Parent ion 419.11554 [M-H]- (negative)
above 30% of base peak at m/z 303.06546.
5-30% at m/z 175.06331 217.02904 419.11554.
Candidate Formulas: C17H26ClN2O6P (+2.7 ppm), C19H26F2O4S2 (-3.0 ppm), C24H21ClN2O3 (-3.0 ppm), C12H26FN4O7PS (-3.7 ppm); 112 CHNOPSFCl formulas within 5 ppm
Formula: C24H21ClN2O3
Fragments: 303.06546 C16H14ClNO3-
Name: AMPK activator 4
Smiles: c1cc(OCc2ccc(C#N)cc2)ccc1NC(=O)C(C)(C)Oc1ccc(Cl)cc1
Instrument: Orbitrap ID-X
Collision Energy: NCE 15%
